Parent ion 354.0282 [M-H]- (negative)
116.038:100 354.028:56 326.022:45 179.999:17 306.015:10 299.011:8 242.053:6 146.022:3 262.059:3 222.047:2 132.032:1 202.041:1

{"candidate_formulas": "C9H20Cl2FN3O2S2 (-0.9 ppm), C13H8F3N5O2S (+1.1 ppm), C10H6F5N5O4 (+4.2 ppm), C10H10Cl2F3N7 (+7.9 ppm); 130 CHNOPSFCl formulas within 10 ppm", "formula": "C13H8F3N5O2S", "fragments": "146.022 C6H3F3N-", "groups": "aniline nitrogen; sulfonamide; benzene ring; aryl fluoride", "smiles": "O=S(=O)(Nc1ccc(F)c(F)c1F)c1cccc(-n2cnnn2)c1", "instrument": "Bruker timsTOF Pro 2", "collision_energy": "20 eV", "ccs": "179.9"}
